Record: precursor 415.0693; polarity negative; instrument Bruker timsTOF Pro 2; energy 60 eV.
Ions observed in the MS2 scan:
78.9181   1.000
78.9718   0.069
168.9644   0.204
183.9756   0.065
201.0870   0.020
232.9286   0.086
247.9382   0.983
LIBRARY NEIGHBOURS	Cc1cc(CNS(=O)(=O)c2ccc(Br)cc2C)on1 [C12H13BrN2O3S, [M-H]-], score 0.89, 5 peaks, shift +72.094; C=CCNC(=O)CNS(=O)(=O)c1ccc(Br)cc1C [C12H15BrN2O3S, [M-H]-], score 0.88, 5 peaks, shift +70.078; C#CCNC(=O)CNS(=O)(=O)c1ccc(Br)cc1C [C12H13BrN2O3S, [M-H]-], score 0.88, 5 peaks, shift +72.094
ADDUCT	[M-H]-
FORMULA	C17H25BrN2O3S
FRAGMENTS	247.9382 C7H7BrNO2S-; 232.9286 C7H6BrO2S-; 168.9644 C7H6Br-; 78.9718 HNO2S-; 78.9181 Br-
SMILES	Cc1cc(Br)ccc1S(=O)(=O)NC(C)(C)C(=O)NCC1CCCC1
